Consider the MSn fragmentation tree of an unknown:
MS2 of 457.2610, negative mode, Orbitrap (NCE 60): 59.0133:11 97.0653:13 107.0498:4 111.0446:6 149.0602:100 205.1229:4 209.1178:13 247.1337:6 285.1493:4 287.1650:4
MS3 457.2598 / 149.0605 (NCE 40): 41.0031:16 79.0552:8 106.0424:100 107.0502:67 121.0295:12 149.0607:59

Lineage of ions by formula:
C27H37O6-, minus C18H28O4 gives C9H9O2-
Adduct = [M-H]-
Formula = C27H38O6
Np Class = Terpenoids; Triterpenoids
Smiles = C12CC(O)C3=C(C(=O)CC4(C)C(C(C)CCC(=O)O)CC(=O)C34C)C1(C)CCC(=O)C2(C)C
Name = lucidenic acid A
Reported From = Ganoderma lucidum
